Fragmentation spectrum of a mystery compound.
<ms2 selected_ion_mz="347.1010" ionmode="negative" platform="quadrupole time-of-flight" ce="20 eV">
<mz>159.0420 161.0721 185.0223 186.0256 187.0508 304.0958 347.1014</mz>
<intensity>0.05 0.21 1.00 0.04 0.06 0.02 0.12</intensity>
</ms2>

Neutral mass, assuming [M-H]-: 347.1010 + 1.0073 = 348.1083 Da.
Candidate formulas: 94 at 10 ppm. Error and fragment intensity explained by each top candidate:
C18H15F3N2O2 -0.8 ppm, 100%
C16H20N4OS2 +1.2 ppm, 100%
C14H22FN2O3PS +2.9 ppm, 100%
C13H13FN8O3 -3.4 ppm, 100%
C11H12F4N8O +3.6 ppm, 100%
Fragments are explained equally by C18H15F3N2O2 and C16H20N4OS2; identified formula C18H15F3N2O2 (-0.8 ppm, RDBE 11).
My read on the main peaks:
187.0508 C10H7N2O2-, loss of C8H7F3
185.0223 C9H4F3O-, loss of C9H10N2O
161.0721 C9H9N2O-, loss of C9H5F3O
159.0420 C8H6F3-, loss of C10H8N2O2
What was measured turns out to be NC(=O)C1Cc2ccccc2N1C(=O)Cc1ccc(C(F)(F)F)cc1, i.e. C18H15F3N2O2.
